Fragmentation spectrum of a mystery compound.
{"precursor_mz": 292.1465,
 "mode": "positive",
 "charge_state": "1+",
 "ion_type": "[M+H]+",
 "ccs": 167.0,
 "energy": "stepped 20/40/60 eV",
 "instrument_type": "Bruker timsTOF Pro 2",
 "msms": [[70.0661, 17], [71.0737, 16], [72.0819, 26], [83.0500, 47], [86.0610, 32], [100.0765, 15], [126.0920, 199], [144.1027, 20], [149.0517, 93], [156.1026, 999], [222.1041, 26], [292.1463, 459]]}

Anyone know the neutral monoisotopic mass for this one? 291.1383
List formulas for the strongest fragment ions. 156.1026 C8H14NO2+; 149.0517 C8H6FN2+; 126.0920 C7H12NO+; 86.0610 C4H8NO+; 83.0500 C5H7O+
Formula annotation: C15H18FN3O2
Calculate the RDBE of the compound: 8
What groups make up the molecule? tertiary amine, benzene ring, morpholine, imidazole, aryl fluoride
What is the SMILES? O1CCN(Cc2nc3c(F)cccc3[nH]2)CC12CCOC2
